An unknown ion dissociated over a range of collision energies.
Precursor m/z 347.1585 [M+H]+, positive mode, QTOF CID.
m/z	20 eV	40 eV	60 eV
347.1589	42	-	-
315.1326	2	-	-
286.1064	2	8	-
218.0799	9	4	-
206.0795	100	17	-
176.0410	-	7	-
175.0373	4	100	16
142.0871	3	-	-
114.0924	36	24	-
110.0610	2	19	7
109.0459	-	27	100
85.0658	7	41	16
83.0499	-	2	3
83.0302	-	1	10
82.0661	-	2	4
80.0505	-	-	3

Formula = C16H21F3N2O3
Smiles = COC1(C(=O)N(C)Cc2ccccc2OC(F)(F)F)CCNCC1
